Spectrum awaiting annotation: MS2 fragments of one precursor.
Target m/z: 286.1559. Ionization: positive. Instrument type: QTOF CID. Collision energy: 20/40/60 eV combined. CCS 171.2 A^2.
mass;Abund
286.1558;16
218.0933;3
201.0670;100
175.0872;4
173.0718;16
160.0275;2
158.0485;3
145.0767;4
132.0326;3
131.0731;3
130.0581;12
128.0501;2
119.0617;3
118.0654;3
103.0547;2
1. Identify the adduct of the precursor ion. [M+H]+
2. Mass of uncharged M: 285.1477
3. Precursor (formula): C16H20N3O2+
4. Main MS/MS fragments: 218.0933 C11H12N3O2+; 201.0670 C11H9N2O2+; 175.0872 C10H11N2O+; 173.0718 C10H9N2O+; 145.0767 C9H9N2+; 119.0617 C7H7N2+
5. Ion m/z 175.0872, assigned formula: C10H11N2O+
6. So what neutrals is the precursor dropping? C5H8 (isoprene (C5H8)) to 218.0933
7. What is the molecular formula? C16H19N3O2
8. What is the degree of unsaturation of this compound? 9
9. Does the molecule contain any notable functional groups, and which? amide, benzene ring, imidazole
10. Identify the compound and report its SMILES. c1cc2[nH]c(=O)n(C3CC3)c2cc1C(=O)NCCC(=C)C
